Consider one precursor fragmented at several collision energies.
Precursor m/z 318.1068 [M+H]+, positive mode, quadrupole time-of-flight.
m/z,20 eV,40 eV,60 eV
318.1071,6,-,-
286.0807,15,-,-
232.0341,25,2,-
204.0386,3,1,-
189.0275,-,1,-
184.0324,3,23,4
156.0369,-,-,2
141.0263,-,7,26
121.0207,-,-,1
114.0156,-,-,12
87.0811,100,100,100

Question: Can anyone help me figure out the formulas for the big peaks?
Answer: 286.0807 C12H11F3N3O2+, 232.0341 C8H5F3N3O2+, 87.0811 C5H11O+
Question: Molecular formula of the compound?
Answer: C13H14F3N3O3
Question: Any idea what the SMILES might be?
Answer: CCC(C)(OC)c1nc(-c2ccc(C(F)(F)F)[nH]c2=O)no1
Question: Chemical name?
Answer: 3-[5-(2-methoxybutan-2-yl)-1,2,4-oxadiazol-3-yl]-6-(trifluoromethyl)-1,2-dihydropyridin-2-one
